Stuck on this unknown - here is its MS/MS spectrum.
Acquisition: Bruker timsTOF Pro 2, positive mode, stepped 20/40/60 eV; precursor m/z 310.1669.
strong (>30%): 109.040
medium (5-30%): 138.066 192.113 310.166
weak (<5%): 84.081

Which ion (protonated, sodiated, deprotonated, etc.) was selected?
[M+H]+
Neutral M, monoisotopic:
309.1590
Formula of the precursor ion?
C17H20N5O+
Major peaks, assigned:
192.113 C10H14N3O+; 138.066 C6H8N3O+; 109.040 C5H5N2O+
Can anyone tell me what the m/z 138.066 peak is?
C6H8N3O+
Which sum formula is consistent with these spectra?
C17H19N5O
Elucidated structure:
Cn1ccc(C(=O)N2CCC(Nc3ccccc3C#N)CC2)n1
